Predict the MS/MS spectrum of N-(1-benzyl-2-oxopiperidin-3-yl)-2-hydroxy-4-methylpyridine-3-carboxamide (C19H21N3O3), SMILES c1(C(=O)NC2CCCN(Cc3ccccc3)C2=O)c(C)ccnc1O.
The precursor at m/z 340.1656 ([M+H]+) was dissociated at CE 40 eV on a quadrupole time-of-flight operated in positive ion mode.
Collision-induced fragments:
TALL, 30-100%: 91.055 136.040 | MEDIUM, 5-30%: 80.052 91.031 105.035 126.093 205.135
Collision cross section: 263.7
